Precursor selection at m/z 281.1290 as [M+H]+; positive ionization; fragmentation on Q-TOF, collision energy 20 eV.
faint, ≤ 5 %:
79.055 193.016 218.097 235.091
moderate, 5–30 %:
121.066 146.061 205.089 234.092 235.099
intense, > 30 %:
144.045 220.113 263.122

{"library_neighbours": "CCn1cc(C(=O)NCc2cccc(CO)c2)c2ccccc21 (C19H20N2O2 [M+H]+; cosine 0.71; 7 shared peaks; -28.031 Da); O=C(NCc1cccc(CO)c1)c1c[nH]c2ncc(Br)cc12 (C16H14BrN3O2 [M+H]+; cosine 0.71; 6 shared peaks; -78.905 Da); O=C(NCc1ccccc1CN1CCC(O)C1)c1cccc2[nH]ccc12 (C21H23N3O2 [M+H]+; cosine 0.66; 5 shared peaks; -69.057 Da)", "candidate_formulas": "C17H16N2O2 (+1.9 ppm), C14H17FN2O3 (-2.1 ppm), C9H20N4O4S (+4.3 ppm), C11H21ClN2O4 (+9.8 ppm); 23 CHNOPSFCl formulas within 10 ppm", "formula": "C17H16N2O2", "fragments": "263.122 C17H15N2O+; 234.092 C16H12NO+; 146.061 C9H8NO+; 144.045 C9H6NO+; 121.066 C8H9O+; 79.055 C6H7+", "smiles": "O=C(NCc1cccc(CO)c1)c1ccc2cc[nH]c2c1"}
